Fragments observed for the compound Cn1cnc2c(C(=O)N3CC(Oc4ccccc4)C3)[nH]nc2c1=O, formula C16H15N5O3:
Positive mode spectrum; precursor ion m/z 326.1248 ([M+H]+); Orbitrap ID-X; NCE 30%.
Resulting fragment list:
Peak m/z	INTENSITY
105.0699	12
107.0492	5
133.0648	23
150.0914	5
177.0414	2
190.0724	3
194.0673	4
195.0513	100
227.1182	3
326.1248	5
